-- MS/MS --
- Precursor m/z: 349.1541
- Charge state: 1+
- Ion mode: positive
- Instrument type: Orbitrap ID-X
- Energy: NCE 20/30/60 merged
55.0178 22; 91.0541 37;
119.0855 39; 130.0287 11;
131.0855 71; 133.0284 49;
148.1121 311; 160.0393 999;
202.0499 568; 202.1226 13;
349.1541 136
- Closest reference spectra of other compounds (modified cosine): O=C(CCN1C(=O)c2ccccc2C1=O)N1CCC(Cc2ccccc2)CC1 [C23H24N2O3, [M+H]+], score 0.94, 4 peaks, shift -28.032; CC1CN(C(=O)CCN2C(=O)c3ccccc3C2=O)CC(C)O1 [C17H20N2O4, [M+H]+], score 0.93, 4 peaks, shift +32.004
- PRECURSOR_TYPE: [M+H]+
- what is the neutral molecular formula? C21H20N2O3
- Annotate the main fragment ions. 202.0499 C11H8NO3+, 160.0393 C9H6NO2+, 148.1121 C10H14N+
- Diagnostic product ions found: 91.0541 = benzyl/tropylium
- Compound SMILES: CC1CN(C(=O)CCN2C(=O)c3ccccc3C2=O)Cc2ccccc21
